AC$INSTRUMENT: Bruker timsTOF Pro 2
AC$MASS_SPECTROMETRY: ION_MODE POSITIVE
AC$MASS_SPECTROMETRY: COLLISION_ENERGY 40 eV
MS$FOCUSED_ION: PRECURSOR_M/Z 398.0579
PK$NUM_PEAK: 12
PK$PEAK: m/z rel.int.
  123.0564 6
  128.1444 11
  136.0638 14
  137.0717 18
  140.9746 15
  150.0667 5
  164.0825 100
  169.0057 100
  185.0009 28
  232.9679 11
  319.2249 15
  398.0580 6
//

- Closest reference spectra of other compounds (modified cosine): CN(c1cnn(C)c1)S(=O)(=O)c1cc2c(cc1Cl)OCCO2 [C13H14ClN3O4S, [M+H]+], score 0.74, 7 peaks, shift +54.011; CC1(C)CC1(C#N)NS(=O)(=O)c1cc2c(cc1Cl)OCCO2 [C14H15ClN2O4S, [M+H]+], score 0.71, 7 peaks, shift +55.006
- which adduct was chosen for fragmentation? [M+H]+
- Formula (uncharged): C16H16ClN3O5S
- Double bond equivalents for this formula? 10
- Candidate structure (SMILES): Cn1cnc2c(c1=O)CCN(S(=O)(=O)c1cc3c(cc1Cl)OCCO3)C2
